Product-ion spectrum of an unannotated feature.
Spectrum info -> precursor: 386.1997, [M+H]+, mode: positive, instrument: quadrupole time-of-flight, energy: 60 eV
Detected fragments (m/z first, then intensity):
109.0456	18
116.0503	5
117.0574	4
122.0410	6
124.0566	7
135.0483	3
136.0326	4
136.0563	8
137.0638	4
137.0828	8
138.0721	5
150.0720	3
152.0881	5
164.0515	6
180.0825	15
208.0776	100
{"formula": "C20H24FN5O2", "name": "N-[(4,5-dicyclopropyl-4H-1,2,4-triazol-3-yl)methyl]-3-fluoro-4-(morpholin-4-yl)benzamide", "smiles": "C1(c2nnc(CNC(=O)c3ccc(N4CCOCC4)c(F)c3)n2C2CC2)CC1"}
